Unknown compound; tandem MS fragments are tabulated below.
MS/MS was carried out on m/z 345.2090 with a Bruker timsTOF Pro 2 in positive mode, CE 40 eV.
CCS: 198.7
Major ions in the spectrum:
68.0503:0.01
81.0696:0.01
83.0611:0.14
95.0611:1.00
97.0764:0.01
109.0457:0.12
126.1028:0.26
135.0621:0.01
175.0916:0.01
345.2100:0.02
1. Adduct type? [M+H]+
2. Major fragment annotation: 126.1028 C6H12N3+; 109.0457 C7H6F+; 83.0611 C4H7N2+
3. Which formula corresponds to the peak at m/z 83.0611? C4H7N2+
4. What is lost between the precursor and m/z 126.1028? C13H14FNO
5. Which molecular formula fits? C19H25FN4O
6. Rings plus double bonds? 9
7. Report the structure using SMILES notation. CN(Cc1cnn(C)c1)C(=O)NC1CCC(c2ccc(F)cc2)CC1
